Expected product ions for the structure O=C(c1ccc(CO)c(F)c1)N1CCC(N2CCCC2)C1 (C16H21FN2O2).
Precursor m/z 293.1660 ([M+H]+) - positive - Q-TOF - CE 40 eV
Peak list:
- large, > 30 %: 153.035
- medium, 5–30 %: 222.093 107.029
- small, ≤ 5 %: 112.100 265.135 97.045 196.077 125.040 124.112 96.080 96.044
CCS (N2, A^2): 169.5
